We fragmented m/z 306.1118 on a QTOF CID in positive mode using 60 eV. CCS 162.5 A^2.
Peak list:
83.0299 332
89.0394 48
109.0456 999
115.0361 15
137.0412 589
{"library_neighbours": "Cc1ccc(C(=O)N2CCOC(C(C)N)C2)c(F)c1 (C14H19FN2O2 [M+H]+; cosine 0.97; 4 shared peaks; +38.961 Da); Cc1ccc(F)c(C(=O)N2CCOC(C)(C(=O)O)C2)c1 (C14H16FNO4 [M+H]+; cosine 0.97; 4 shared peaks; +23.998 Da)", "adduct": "[M+H]+", "formula": "C14H15F4NO2", "fragments": "109.0456 C4H7F2O+; 89.0394 C4H6FO+", "smiles": "Cc1ccc(F)c(C(=O)N2CCC(O)(C(F)(F)F)CC2)c1"}
